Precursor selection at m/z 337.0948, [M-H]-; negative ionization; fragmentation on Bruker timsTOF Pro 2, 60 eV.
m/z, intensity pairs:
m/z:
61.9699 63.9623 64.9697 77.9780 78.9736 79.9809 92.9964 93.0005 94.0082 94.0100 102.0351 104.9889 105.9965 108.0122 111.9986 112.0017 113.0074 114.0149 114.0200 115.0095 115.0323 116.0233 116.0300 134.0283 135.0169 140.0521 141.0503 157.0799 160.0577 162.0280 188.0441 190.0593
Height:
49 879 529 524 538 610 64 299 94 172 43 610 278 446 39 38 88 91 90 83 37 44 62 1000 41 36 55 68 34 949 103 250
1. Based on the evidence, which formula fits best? C12H17F3N4O2S
2. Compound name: N-{1-[6-(trifluoromethyl)pyridazin-3-yl]piperidin-4-yl}ethane-1-sulfonamide
3. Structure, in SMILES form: CCS(=O)(=O)NC1CCN(c2ccc(C(F)(F)F)nn2)CC1
